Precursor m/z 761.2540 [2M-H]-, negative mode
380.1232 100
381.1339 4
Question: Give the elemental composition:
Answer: C18H18F3N3O3
Question: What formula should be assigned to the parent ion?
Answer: C36H35F6N6O6-
Question: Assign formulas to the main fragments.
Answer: 380.1232 C18H17F3N3O3-
Question: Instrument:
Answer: Bruker timsTOF Pro 2
Question: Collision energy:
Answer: 20/40/60 eV combined
Question: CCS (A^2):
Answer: 271.7
